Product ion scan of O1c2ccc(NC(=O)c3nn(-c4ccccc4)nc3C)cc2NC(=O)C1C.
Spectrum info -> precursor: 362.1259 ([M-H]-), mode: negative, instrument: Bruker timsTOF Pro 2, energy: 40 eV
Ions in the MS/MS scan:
large (over 30%) | 131.061 [C8H7N2-] 158.072 [C9H8N3-] 175.051 [C9H7N2O2-] 203.047 [C10H7N2O3-] 306.099 [C16H12N5O2-]
medium (5 to 30%) | 102.035 [C7H4N-] 117.046 [C7H5N2-] 149.036 [C7H5N2O2-] 159.020 [C8H3N2O2-] 160.040 [C9H6NO2-] 175.015 [C8H3N2O3-] 185.036 [C10H5N2O2-] 263.095 [C15H11N4O-]
small (up to 5%) | 161.036 [C8H5N2O2-] 308.114 [C16H14N5O2-] 319.120 [C18H15N4O2-] 334.130 [C18H16N5O2-]
Ion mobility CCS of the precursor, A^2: 195.8
